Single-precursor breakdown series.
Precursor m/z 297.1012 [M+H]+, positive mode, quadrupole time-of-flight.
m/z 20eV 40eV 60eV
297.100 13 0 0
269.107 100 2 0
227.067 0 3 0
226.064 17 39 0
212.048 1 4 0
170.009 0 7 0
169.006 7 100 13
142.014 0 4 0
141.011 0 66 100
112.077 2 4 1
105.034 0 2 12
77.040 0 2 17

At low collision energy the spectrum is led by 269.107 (C13H18ClN2O2+); at high energy, 141.011 (C7H6ClO+) takes over.
{"formula": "C14H17ClN2O3", "smiles": "CC1(C)C(=O)NCCN1Cc1ccc(C(=O)O)c(Cl)c1"}
